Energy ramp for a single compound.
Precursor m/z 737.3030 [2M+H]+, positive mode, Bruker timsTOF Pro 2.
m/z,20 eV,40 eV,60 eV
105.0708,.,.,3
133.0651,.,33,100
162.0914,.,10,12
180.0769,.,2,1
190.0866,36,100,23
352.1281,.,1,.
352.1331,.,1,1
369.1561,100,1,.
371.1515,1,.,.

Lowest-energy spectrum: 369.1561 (C19H21N4O4+) on top. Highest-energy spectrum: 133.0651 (C9H9O+) on top.
What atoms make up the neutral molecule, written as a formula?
C19H20N4O4
Structure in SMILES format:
Cc1cc(C)cc(C(=O)NCC(=O)Nc2cc(C(N)=O)cc(C(N)=O)c2)c1
